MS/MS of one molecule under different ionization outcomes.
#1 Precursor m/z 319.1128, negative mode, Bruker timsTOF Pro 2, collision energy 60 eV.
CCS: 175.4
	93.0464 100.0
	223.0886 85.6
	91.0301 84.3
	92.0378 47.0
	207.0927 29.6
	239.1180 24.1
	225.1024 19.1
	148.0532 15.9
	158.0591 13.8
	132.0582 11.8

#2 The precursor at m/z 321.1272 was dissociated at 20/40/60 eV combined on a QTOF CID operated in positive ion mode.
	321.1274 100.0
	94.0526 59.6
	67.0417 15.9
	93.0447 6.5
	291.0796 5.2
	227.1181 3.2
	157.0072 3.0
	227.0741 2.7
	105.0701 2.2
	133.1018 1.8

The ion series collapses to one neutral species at 320.1201 from 319.1128 as [M-H]-; 320.1199 from 321.1272 as [M+H]+.
1. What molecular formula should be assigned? C16H20N2O3S
2. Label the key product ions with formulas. from the [M+H]+ precursor, 291.0796 C14H15N2O3S+, 157.0072 C5H5N2O2S+, 94.0526 C5H6N2+, 93.0447 C5H5N2+
3. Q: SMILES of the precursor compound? COc1ccc(S(=O)(=O)Nc2cccnc2)cc1C(C)(C)C
